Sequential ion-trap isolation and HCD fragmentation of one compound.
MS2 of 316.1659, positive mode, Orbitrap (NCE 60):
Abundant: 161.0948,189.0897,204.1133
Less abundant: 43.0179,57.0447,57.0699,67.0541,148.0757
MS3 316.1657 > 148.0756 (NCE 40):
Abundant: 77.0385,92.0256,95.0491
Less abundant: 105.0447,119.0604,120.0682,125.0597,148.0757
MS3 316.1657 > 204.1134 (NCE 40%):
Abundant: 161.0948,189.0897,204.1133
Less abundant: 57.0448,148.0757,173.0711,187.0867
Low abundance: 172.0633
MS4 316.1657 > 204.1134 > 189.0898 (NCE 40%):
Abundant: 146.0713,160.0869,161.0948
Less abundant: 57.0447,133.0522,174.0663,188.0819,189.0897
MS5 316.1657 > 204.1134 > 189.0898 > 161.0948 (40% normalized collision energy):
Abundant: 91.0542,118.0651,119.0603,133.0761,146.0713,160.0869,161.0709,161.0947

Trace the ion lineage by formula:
C17H22N3O3+ -(C6H8O2)-> C11H14N3O+ -(CH3)-> C10H11N3O+ -(CO)-> C9H11N3+
{"adduct": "[M+H]+", "formula": "C17H21N3O3", "smiles": "COc1cccc(-c2cc(NC(=O)C3CCOCC3)n(C)n2)c1"}
